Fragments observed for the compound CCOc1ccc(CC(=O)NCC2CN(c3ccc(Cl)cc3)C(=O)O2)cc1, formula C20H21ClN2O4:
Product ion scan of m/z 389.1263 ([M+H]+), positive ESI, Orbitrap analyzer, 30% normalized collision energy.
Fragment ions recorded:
HIGH (> 30 %): 135.080 [C9H11O+],227.058 [C10H12ClN2O2+]
MID (5–30 %): 56.049 [C3H6N+],107.049 [C7H7O+],140.026 [C7H7ClN+],166.042 [C9H9ClN+]
LOW (≤ 5 %): 154.042 [C8H9ClN+]
